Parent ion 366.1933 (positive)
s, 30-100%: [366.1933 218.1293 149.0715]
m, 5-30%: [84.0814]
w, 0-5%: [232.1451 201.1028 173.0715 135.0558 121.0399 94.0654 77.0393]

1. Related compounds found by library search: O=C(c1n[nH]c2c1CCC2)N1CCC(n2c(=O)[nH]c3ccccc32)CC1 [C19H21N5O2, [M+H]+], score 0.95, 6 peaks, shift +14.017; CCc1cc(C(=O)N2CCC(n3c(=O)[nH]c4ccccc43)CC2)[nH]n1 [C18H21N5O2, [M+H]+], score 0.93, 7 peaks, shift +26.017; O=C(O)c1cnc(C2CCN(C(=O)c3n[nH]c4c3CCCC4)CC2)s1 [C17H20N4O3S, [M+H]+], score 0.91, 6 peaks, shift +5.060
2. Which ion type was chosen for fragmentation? [M+H]+
3. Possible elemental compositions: C20H23N5O2 (+2.3 ppm), C19H28ClN3O2 (-2.7 ppm), C12H27F4N5OS (-3.3 ppm), C17H27ClF3N3 (+4.0 ppm), C11H26F3N5O5 (-7.1 ppm); 40 CHNOPSFCl formulas within 10 ppm
4. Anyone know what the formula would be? C20H23N5O2
5. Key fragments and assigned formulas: 218.1293 C12H16N3O+; 201.1028 C12H13N2O+; 149.0715 C8H9N2O+; 84.0814 C5H10N+
6. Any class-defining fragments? 84.0814 = tetrahydropyridinium (piperidine type)
7. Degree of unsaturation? 12
8. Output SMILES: O=C(c1[nH]nc2c1CCCC2)N1CCC(n2c(=O)[nH]c3ccccc32)CC1
9. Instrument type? Bruker timsTOF Pro 2
10. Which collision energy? 20/40/60 eV combined
11. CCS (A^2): 188.9
